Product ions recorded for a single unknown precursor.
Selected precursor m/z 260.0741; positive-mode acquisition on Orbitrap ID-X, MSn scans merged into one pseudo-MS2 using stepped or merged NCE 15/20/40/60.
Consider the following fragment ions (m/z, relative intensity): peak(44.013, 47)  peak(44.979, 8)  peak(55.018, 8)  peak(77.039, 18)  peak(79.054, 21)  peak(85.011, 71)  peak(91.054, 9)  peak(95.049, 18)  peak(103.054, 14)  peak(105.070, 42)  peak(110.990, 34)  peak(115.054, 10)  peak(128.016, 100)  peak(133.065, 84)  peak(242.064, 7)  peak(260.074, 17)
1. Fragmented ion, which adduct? [M+H]+
2. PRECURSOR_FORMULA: C14H14NO2S+
3. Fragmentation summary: 133.065 C9H9O+; 128.016 C5H6NOS+; 110.990 C5H3OS+; 105.070 C8H9+; 85.011 C4H5S+; 79.054 C6H7+; 77.039 C6H5+; 44.013 CH2NO+
4. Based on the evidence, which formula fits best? C14H13NO2S
5. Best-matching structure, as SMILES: O=C(NC1c2ccccc2CC1O)c1ccsc1
